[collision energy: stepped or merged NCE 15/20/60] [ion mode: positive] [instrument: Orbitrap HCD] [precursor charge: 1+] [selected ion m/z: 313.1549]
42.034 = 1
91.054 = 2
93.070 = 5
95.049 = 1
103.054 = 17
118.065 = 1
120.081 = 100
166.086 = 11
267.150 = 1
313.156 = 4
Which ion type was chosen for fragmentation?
[M+H]+
Which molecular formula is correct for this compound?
C18H20N2O3
Product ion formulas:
166.086 C9H12NO2+, 120.081 C8H10N+, 103.054 C8H7+
Structure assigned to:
H-phe-phe-oh
Structure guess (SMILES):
NC(Cc1ccccc1)C(=O)NC(Cc1ccccc1)C(=O)O
